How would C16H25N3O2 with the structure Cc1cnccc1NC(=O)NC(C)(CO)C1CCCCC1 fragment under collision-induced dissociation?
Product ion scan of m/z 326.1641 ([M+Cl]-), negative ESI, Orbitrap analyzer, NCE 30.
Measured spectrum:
41.9981   34 CNO-
107.0610   325 C6H7N2-
182.1179   999 C10H16NO2-
290.1871   78 C16H24N3O2-
